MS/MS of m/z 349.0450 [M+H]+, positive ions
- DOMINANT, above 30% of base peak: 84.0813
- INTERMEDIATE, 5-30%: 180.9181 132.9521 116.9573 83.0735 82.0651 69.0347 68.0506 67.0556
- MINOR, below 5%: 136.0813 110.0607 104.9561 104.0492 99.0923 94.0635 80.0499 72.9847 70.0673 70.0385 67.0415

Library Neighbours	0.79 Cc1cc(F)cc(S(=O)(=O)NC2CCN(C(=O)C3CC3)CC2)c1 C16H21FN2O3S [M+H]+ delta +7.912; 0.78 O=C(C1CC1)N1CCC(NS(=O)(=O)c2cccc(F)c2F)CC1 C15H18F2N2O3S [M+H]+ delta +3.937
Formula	C13H17ClN2O3S2
Smiles	O=C(C1CC1)N1CCC(NS(=O)(=O)c2sccc2Cl)CC1
Instrument	Bruker timsTOF Pro 2
Collision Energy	60 eV
Ccs	170.9
